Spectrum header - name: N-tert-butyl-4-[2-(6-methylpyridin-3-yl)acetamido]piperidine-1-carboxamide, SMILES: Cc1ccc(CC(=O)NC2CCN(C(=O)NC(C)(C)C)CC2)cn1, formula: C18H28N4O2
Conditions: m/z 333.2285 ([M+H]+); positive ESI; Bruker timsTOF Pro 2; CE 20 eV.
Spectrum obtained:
S (over 30%): [234.1606 [C13H20N3O+], 277.1663 [C14H21N4O2+], 333.2291 [C18H29N4O2+]]
M (5 to 30%): [127.0873 [C6H11N2O+], 134.0607 [C8H8NO+], 260.1394 [C14H18N3O2+]]
W (up to 5%): [101.1077 [C5H13N2+], 151.0873 [C8H11N2O+]]
Collision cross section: 180.2
